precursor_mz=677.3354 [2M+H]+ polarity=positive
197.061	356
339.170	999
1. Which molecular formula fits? C20H22N2O3
2. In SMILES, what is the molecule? O(c1ccccc1)c1ccccc1C(=O)N1CCN2CC(O)CC2C1
3. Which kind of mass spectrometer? Bruker timsTOF Pro 2
4. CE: 40 eV
5. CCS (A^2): 260.1
